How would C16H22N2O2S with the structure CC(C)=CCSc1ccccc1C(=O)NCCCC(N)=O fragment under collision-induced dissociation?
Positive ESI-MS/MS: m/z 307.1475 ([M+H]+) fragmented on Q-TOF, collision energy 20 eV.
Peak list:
msms = {205.069: (0.65, "C12H13OS+"), 187.057: (0.45, "C12H11S+"), 163.056: (0.60, "C10H11S+"), 163.024: 0.43, 86.060: (1.00, "C4H8NO+")}
Ion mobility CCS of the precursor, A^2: 165.1
